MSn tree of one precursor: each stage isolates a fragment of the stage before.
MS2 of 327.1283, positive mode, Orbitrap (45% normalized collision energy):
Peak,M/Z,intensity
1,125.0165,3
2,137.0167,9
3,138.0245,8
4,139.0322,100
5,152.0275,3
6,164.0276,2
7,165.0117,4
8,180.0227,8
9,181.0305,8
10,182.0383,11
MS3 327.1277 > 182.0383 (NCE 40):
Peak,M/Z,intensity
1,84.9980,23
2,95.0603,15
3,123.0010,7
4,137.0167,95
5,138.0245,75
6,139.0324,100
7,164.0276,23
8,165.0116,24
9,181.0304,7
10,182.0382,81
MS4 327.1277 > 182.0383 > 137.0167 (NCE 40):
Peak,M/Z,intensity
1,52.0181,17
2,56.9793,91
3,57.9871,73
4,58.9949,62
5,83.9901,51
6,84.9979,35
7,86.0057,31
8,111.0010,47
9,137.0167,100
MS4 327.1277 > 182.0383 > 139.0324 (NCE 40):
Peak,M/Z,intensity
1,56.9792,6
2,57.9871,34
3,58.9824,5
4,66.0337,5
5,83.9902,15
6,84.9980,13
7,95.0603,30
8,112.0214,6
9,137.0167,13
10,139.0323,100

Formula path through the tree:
C17H19N4OS+ -(C10H11N)-> C7H8N3OS+ -(CH3NO)-> C6H5N2S+
C17H19N4OS+ -(C10H11N)-> C7H8N3OS+ -(CHNO)-> C6H7N2S+
Which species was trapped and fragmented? [M+H]+. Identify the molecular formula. C17H18N4OS. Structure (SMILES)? Cc1nc2sccn2c1C(=O)NN=Cc1ccc(C(C)C)cc1.
